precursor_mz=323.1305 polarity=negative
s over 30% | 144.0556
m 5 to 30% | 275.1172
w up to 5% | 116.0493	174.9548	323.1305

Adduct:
[M-H]-
Which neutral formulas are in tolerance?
C21H16N4 (+0.9 ppm), C11H14F2N10 (+2.1 ppm), C10H18F6N4O (-2.2 ppm), C11H25N4O3PS (-2.2 ppm), C18H17FN4O (-2.7 ppm); 23 CHNOPSFCl formulas within 5 ppm
Elemental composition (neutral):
C18H17FN4O
Groups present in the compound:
amide, benzene ring, aryl fluoride
Molecular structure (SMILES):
c1cccc(-c2cn(CCNC(=O)c3cccc(C)c3F)nn2)c1
Instrument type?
Orbitrap ID-X
Collision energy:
20% (normalized)
